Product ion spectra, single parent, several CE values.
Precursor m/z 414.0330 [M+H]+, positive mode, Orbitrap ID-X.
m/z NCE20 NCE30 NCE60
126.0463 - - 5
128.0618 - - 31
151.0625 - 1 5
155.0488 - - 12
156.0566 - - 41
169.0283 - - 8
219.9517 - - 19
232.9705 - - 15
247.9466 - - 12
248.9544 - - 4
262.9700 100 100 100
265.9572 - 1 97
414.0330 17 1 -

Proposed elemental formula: C20H16BrNO4. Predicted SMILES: COc1c(C(=O)Nc2ccc3c(c2)OCCO3)cc2ccccc2c1Br. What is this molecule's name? 4-bromo-N-(2,3-dihydro-1,4-benzodioxin-6-yl)-3-methoxynaphthalene-2-carboxamide.
